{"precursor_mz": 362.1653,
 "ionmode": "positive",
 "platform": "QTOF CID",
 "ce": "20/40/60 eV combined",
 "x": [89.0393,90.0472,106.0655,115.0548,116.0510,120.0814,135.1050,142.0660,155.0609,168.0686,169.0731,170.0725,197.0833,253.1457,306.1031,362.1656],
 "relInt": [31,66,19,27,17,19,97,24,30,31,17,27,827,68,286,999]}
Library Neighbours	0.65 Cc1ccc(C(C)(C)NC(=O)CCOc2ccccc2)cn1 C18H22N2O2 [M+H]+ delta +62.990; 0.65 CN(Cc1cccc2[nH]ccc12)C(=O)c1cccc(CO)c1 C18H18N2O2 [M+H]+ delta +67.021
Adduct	[M+H]+
Candidate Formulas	C15H17F2N9 (+1.5 ppm), C17H23N5O2S (+2.2 ppm), C11H26Cl2FN7O (+5.6 ppm), C11H28ClN5O4S (+8.2 ppm), C17H20FN5O3 (+8.3 ppm); 67 CHNOPSFCl formulas within 10 ppm
Formula	C17H23N5O2S
Precursor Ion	C17H24N5O2S+
Fragments	306.1031 C13H16N5O2S+; 135.1050 C9H13N+; 90.0472 C7H6+; 89.0393 C7H5+
Groups	tertiary amine; nitrile; sulfonamide; benzene ring; pyrazole
Smiles	CN(C)Cc1ccc(S(=O)(=O)Nc2nn(C(C)(C)C)cc2C#N)cc1
